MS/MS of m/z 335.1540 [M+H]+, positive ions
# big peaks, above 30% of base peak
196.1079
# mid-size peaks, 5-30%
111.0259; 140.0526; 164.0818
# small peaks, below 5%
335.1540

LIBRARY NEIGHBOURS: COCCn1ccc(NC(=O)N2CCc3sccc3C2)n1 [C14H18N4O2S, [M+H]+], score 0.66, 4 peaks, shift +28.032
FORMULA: C16H22N4O2S
FRAGMENTS: 196.1079 C9H14N3O2+, 164.0818 C8H10N3O+, 140.0526 C7H10NS+, 111.0259 C6H7S+
SMILES: COCCn1nc(C)c(NC(=O)N2CCc3sccc3C2)c1C
INSTRUMENT: Orbitrap ID-X
COLLISION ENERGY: 30% (normalized)
